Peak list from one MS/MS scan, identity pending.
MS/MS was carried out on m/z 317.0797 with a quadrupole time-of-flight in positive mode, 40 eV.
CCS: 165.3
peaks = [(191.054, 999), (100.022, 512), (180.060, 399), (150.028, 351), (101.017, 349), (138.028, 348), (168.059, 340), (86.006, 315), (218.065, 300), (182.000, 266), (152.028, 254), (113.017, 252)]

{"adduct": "[M+H]+", "neutral_mass": "316.0718", "formula": "C11H11F3N6S", "smiles": "C1c2nnc(C(F)(F)F)n2CCN1c1nc(C2CC2)ns1"}
